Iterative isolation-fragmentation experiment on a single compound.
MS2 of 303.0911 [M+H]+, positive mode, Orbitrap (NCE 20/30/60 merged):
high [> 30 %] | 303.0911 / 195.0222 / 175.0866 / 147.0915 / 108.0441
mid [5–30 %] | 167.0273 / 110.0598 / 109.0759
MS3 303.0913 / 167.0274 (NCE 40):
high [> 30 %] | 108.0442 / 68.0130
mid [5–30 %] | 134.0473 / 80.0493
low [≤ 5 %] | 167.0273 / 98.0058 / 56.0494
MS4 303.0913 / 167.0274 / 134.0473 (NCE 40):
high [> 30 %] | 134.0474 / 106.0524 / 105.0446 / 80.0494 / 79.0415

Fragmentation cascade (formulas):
C14H15N4O2S+, minus C7H8N2O gives C7H7N2OS+, minus HS gives C7H6N2O+
FORMULA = C14H14N4O2S
SMILES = Cc1ccnc(NC(=O)CC2CSc3nccc(=O)n32)c1
